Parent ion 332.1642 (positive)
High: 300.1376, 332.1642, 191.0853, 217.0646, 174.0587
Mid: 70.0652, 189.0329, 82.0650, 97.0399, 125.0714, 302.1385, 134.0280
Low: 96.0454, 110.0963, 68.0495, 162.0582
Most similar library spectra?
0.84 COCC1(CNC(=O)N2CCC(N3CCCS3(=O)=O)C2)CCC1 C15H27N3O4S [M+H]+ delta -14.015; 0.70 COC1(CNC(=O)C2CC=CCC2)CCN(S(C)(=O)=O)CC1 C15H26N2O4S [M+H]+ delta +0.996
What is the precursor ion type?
[M+H]+
Formula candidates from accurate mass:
C14H25N3O4S (+1.0 ppm), C20H20F3N (+6.5 ppm), C10H27ClN5O3P (+8.8 ppm); 44 CHNOPSFCl formulas within 10 ppm
Formula:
C14H25N3O4S
What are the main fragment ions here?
300.1376 C13H22N3O3S+; 217.0646 C8H13N2O3S+; 191.0853 C7H15N2O2S+
Marker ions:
70.0652 = pyrrolinium (proline/pyrrolidine immonium)
Structure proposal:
COC1CCCC1NC(=O)N1CCC(N2CCCS2(=O)=O)C1
MS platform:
Bruker timsTOF Pro 2
Energy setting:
stepped 20/40/60 eV
CCS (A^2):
169.9
